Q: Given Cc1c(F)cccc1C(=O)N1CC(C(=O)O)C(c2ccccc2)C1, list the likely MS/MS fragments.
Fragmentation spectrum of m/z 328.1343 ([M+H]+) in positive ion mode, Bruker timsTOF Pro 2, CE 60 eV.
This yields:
| m/z | rel. int. |
|---|---|
| 83.0291 | 18 |
| 89.0394 | 3 |
| 109.0453 | 100 |
| 137.0407 | 19 |
